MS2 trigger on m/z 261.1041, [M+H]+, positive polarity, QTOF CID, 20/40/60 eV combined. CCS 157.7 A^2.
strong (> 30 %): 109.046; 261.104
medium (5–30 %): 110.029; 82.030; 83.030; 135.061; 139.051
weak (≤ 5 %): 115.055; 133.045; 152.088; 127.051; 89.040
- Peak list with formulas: 139.051 C6H7N2O2+; 135.061 C9H8F+; 109.046 C7H6F+
- Deduce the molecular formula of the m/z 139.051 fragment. C6H7N2O2+
- What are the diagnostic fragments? 109.046 = fluorobenzyl
- Which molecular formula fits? C14H13FN2O2
- Substructures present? amide; benzene ring; aryl fluoride
- Output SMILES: Cc1cc(C(=O)N2CC(c3ccccc3F)C2)on1
